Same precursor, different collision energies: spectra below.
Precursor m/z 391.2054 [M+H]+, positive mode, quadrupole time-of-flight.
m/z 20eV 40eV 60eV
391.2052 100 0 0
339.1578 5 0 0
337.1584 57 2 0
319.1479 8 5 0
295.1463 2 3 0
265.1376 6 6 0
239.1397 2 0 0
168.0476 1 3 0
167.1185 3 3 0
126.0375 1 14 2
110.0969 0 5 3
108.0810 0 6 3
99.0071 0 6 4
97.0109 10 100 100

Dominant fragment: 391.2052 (C21H31N2O3S+) at low energy, 97.0109 (C5H5S+) at high energy.
fragments	337.1584 C17H25N2O3S+; 126.0375 C6H8NS+; 97.0109 C5H5S+
formula	C21H30N2O3S
smiles	CC(=O)N(Cc1ccsc1)C1CC12CCN(C(=O)CCOCC1CC1)CC2
